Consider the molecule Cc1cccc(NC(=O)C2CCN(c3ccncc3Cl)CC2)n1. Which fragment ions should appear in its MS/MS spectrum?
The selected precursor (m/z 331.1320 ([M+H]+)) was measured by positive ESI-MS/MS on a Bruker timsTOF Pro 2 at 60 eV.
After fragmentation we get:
92.050[100] | 109.076[76] | 129.021[23] | 139.006[26] | 141.022[76] | 169.076[22] | 187.087[19]
CCS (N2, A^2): 181.9
